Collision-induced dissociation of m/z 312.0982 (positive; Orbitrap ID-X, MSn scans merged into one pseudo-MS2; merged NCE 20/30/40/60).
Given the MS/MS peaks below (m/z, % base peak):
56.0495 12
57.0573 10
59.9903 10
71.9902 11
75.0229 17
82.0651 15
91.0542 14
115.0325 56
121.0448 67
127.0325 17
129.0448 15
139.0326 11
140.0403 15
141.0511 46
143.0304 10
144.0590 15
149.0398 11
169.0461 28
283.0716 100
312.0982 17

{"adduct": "[M+H]+", "candidate_formulas": "C9H18F4NO4P (-0.1 ppm), C16H13N3O4 (+1.0 ppm), C14H15F2N3OS (+1.7 ppm); 24 CHNOPSFCl formulas within 5 ppm", "formula": "C14H15F2N3OS", "fragments": "283.0716 C13H13F2N2OS+, 169.0461 C9H7F2O+, 144.0590 C5H10N3S+, 141.0511 C8H7F2+, 127.0325 C5H7N2S+, 121.0448 C8H6F+, 115.0325 C4H7N2S+, 75.0229 C6H3+", "smiles": "NCCc1c[nH]c(=S)n1C1COc2c(F)cc(F)cc2C1", "name": "Etamicastat"}
